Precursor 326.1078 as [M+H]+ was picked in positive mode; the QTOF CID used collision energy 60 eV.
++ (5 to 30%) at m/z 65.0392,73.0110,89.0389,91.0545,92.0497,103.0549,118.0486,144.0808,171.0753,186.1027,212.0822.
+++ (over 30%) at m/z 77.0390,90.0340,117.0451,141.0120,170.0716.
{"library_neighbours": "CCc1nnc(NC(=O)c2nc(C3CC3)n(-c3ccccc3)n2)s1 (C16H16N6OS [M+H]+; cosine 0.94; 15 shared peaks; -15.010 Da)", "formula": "C16H15N5OS", "fragments": "212.0822 C12H10N3O+, 186.1027 C11H12N3+, 170.0716 C10H8N3+, 141.0120 C5H5N2OS+, 77.0390 C6H5+", "smiles": "c1ccccc1-n1nc(C(=O)Nc2ncc(C)s2)nc1C1CC1"}
